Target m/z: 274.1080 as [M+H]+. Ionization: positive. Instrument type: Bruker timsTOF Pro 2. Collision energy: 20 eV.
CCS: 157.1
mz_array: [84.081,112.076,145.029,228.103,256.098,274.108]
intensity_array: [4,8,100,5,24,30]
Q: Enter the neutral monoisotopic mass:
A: 273.1001
Q: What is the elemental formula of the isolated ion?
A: C15H16NO4+
Q: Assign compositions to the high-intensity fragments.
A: 256.098 C15H14NO3+, 228.103 C14H14NO2+, 145.029 C9H5O2+, 112.076 C6H10NO+, 84.081 C5H10N+
Q: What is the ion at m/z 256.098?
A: C15H14NO3+
Q: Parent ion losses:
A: H2O (water) to 256.098, CH2O2 (formic acid (or H2O + CO)) to 228.103
Q: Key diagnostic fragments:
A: 84.081 = tetrahydropyridinium (piperidine type)
Q: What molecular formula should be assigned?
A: C15H15NO4
Q: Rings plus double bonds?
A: 9
Q: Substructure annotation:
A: carboxylic acid; amide; benzene ring; piperidine; furan
Q: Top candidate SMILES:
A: O=C(O)C1CCCN(C(=O)c2coc3ccccc23)C1
